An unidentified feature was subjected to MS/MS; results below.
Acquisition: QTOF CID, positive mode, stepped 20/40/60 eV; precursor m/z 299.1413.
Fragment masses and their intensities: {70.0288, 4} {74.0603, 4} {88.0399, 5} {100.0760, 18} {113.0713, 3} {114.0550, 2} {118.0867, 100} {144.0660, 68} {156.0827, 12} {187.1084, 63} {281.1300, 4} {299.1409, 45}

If [M+H]+ is correct, the neutral compound is 299.1413 - 1.0073 = 298.1340 Da.
Formula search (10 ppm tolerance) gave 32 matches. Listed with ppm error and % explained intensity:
C11H20F2N2O5 0.0 ppm, 94%
C14H19FN2O4 +3.8 ppm, 100%
C8H20FN6O3P +7.3 ppm, 100%
C17H18N2O3 +7.7 ppm, 96%
C9H22N4O5S +9.8 ppm, 96%
Parsimony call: C14H19FN2O4 (+3.8 ppm, RDBE 6) beats C8H20FN6O3P, which covers the fragments equally but needs more heteroatom kinds.
Formulas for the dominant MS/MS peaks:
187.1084 C8H15N2O3+, loss of C6H5FO
156.0827 C8H11FNO+, loss of C6H9NO3
144.0660 C6H10NO3+, loss of C8H10FNO
118.0867 C5H12NO2+, loss of C9H8FNO2
100.0760 C5H10NO+, loss of C9H10FNO3; methylene-morpholinium
88.0399 C3H6NO2+, loss of C11H14FNO2
74.0603 C3H8NO+, loss of C11H12FNO3
Fragment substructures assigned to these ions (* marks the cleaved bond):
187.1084 *CCNC(=O)N1CCOC(CO)C1
156.0827 *NCCOc1cccc(F)c1
144.0660 *C(=O)N1CCOC(CO)C1
118.0867 *N1CCOC(CO)C1
Match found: C14H19FN2O4 / O=C(NCCOc1cccc(F)c1)N1CCOC(CO)C1
